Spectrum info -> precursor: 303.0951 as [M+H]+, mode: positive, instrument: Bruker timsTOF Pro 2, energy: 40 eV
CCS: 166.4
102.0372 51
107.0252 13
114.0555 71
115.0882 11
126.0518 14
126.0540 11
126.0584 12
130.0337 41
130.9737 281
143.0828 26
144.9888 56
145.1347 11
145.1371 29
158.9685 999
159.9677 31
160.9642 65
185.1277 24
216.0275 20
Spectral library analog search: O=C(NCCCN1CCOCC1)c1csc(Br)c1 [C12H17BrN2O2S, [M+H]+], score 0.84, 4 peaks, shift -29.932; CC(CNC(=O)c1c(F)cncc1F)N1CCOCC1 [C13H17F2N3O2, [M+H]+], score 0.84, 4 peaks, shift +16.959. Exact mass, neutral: 302.0871. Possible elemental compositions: C12H24Cl2O2S (+1.4 ppm), C11H18N4O2S2 (+2.3 ppm), C10H14N4O7 (+5.2 ppm), C13H16F2N2O2S (-7.4 ppm), C9H9F3N8O (+8.9 ppm); 53 CHNOPSFCl formulas within 10 ppm. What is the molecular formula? C11H18N4O2S2. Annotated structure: CCN(CC(=O)NC(C)C)C(=O)CSc1nncs1. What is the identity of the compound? 2-[N-ethyl-2-(1,3,4-thiadiazol-2-ylsulfanyl)acetamido]-N-(propan-2-yl)acetamide.
